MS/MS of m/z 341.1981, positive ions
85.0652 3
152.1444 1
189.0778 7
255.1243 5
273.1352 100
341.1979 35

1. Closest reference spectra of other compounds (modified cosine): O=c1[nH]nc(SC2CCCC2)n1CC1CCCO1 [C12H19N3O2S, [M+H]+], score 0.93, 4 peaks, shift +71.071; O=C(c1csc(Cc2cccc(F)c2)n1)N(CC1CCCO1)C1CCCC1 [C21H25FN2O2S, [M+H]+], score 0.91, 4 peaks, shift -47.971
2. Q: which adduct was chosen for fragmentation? [M+H]+
3. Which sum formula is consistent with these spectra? C19H24N4O2
4. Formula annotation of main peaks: 273.1352 C14H17N4O2+; 255.1243 C14H15N4O+; 189.0778 C9H9N4O+; 85.0652 C5H9O+
5. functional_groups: amide, pyridine, pyrazole
6. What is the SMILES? O=C(c1cc(-n2cccn2)ccn1)N(CC1CCCO1)C1CCCC1
7. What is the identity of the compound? N-cyclopentyl-N-[(oxolan-2-yl)methyl]-4-(1H-pyrazol-1-yl)pyridine-2-carboxamide
8. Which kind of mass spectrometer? Bruker timsTOF Pro 2
9. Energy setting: 20 eV
10. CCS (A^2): 183.9
